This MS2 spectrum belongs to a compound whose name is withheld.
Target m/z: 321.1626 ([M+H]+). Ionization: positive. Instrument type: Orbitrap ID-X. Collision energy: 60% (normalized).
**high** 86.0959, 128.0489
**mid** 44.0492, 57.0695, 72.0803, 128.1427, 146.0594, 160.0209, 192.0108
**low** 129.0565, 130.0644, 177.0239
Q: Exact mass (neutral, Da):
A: 320.1558
Q: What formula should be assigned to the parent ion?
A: C17H25N2O2S+
Q: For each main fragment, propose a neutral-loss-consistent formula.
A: 192.0108 C9H6NO2S+; 128.1427 C8H18N+; 128.0489 C9H6N+; 86.0959 C5H12N+; 72.0803 C4H10N+
Q: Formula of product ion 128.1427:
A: C8H18N+
Q: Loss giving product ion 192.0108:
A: C8H19N
Q: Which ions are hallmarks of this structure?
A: 57.0695 = butyl cation
Q: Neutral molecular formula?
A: C17H24N2O2S
Q: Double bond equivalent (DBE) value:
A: 7
Q: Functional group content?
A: sulfonamide; benzene ring; pyridine
Q: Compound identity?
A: N,N-dibutyl-8-quinolinesulfonamide
Q: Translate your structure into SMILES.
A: CCCCN(CCCC)S(=O)(=O)c1cccc2cccnc12
